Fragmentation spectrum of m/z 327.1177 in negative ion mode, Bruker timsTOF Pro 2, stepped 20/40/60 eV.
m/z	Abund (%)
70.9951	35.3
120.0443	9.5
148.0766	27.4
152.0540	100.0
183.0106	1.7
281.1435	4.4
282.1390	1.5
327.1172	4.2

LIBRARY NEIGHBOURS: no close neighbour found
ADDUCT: [M-H]-
CANDIDATE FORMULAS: C16H14F2N6 (+0.5 ppm), C18H20N2O2S (+1.3 ppm), C11H23ClFN4O2P (+5.7 ppm); 60 CHNOPSFCl formulas within 10 ppm
FORMULA: C18H20N2O2S
PRECURSOR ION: C18H19N2O2S-
FRAGMENTS: 152.0540 C8H10NS-, 148.0766 C9H10NO-, 120.0443 C7H6NO-
GROUPS: amide, phenol, benzene ring, thiazole
SMILES: Cc1nc(CC2CC2)sc1C(=O)N1CCCc2cccc(O)c21
